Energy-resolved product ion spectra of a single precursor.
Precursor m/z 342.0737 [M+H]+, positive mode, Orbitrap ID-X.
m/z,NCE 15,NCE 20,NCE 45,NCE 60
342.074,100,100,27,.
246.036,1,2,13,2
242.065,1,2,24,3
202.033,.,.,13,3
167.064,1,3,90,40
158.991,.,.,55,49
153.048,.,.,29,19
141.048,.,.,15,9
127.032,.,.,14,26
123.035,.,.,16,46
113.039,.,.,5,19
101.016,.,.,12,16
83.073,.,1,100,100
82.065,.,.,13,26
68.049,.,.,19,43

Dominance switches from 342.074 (C14H17FN3O2S2+) to 83.073 (C5H9N+) across the collision energy range.
1. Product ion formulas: 246.036 C8H12N3O2S2+; 242.065 C11H13FNO2S+; 202.033 C8H9FNO2S+; 167.064 C8H11N2S+; 158.991 C6H4FO2S+; 153.048 C7H9N2S+; 141.048 C6H9N2S+; 127.032 C5H7N2S+
2. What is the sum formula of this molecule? C14H16FN3O2S2
3. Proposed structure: Cc1nnc(C2CCCN(S(=O)(=O)c3ccc(F)cc3)C2)s1
